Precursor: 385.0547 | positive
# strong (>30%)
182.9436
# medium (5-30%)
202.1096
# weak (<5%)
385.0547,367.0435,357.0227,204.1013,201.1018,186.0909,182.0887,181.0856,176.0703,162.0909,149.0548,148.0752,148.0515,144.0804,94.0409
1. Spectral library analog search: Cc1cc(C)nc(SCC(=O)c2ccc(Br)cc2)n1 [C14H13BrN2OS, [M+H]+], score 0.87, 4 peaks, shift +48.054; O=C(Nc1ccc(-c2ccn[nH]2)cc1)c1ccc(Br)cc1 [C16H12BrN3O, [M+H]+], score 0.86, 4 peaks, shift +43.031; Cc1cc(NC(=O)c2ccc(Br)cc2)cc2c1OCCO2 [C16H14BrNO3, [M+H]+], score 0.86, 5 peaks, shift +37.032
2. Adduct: [M+H]+
3. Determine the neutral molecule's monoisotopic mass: 384.0473
4. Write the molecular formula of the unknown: C19H17BrN2O2
5. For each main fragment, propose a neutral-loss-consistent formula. 202.1096 C12H14N2O+; 182.9436 C7H4BrO+
6. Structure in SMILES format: O=C(Nc1cc2c3c(c1)CCC(=O)N3CCC2)c1ccccc1Br
7. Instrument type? Orbitrap ID-X
8. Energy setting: NCE 60
